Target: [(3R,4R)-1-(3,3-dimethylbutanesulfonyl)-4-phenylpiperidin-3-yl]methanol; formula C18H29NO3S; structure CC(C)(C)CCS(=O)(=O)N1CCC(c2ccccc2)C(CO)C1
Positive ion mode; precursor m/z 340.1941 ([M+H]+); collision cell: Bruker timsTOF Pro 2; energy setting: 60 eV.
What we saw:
| m/z | rel. int. | ion |
|---|---|---|
| 91.0547 | 98 | C7H7+ |
| 105.0705 | 46 | C8H9+ |
| 115.0552 | 42 | C9H7+ |
| 117.0703 | 100 | C9H9+ |
| 128.0623 | 43 | C10H8+ |
| 129.0701 | 75 | C10H9+ |
